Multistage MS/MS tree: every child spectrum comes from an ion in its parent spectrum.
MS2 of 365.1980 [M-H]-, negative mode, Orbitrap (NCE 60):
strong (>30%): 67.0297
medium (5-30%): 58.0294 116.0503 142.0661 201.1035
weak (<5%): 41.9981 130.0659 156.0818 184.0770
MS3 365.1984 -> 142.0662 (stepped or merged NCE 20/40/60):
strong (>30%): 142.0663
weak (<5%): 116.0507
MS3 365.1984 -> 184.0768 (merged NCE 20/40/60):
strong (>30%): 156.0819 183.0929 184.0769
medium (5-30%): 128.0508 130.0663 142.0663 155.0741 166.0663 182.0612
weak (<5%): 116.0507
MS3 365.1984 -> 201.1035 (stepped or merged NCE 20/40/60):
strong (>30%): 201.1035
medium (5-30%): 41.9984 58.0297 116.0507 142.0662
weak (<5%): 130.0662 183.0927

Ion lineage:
C21H25N4O2- -(C11H17N3O2)-> C10H8N-
C21H25N4O2- -(C9H15N3O)-> C12H10NO-
C21H25N4O2- -(C9H12N2O)-> C12H13N2O-
1. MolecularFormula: C21H26N4O2
2. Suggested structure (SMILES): O=C(CCCc1c[nH]c2ccccc12)NC1CC(Cn2ccnc2)CC1O
